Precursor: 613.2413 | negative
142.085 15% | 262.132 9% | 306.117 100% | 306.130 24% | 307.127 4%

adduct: [2M-H]-
formula: C16H21NO3S
smiles: CC1CC(C(=O)O)CCN1C(=O)C1CCCc2sccc21
instrument: Bruker timsTOF Pro 2
collision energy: 20/40/60 eV combined
ccs: 244.7
